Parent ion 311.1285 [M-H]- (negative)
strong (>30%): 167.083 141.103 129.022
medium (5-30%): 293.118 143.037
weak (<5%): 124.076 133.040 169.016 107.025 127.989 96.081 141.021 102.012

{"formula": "C14H21ClN4O2", "smiles": "Cc1nn(CC(=O)NC2(C(N)=O)CCCCC2)c(C)c1Cl", "name": "1-[2-(4-chloro-3,5-dimethyl-1H-pyrazol-1-yl)acetamido]cyclohexane-1-carboxamide", "instrument": "Bruker timsTOF Pro 2", "collision_energy": "40 eV", "ccs": "172.6"}
